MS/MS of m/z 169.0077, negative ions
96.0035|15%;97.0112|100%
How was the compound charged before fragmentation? [M-H]-. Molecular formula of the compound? C6H6N2O2S. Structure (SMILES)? O=C(O)c1snnc1C1CC1. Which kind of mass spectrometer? Orbitrap ID-X. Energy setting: 30% (normalized).
